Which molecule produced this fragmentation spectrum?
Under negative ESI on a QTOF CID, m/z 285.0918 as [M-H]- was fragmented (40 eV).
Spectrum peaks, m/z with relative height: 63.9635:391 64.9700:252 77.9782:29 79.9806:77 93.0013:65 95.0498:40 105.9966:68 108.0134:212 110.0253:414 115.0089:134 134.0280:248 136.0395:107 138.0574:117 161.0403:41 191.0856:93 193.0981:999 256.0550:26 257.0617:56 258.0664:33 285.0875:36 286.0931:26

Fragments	193.0981 C10H13N2O2-, 134.0280 C4H8NO2S-, 110.0253 C5H4NO2-, 64.9700 HO2S-, 63.9635 O2S-
Formula	C12H18N2O4S
Groups	amide, sulfonamide, piperidine, furan
Smiles	CCS(=O)(=O)NC1CCN(C(=O)c2ccoc2)CC1
